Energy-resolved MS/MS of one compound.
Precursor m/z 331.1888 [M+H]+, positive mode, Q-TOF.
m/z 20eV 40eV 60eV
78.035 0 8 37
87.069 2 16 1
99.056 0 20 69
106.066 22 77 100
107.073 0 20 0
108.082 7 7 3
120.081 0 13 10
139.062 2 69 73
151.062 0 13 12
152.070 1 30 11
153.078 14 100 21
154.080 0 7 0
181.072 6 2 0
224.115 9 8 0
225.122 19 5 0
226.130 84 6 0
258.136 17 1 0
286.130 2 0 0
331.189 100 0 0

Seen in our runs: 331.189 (C16H23N6O2+) tops the low-energy scan, 106.066 (C7H8N+) tops the high-energy scan.
fragments: 258.136 C13H16N5O+; 226.130 C9H16N5O2+; 225.122 C9H15N5O2+; 153.078 C6H9N4O+; 151.062 C6H7N4O+; 139.062 C5H7N4O+; 120.081 C8H10N+; 106.066 C7H8N+
formula: C16H22N6O2
smiles: CC(c1ccccn1)N1CCn2c(nn(CC(=O)N(C)C)c2=O)C1
